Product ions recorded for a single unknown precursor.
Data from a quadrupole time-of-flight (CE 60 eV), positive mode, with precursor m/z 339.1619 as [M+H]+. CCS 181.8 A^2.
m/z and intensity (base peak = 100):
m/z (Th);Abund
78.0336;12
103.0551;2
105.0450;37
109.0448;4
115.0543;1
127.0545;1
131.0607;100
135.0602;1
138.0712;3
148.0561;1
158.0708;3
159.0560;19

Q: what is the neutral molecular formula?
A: C19H19FN4O
Q: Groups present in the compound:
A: amide; secondary amine; benzene ring; pyridine; piperazine; imidazole; aryl fluoride
Q: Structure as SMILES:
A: c1cc(F)cc(C2CNCCN2C(=O)Cc2cn3ccccc3n2)c1
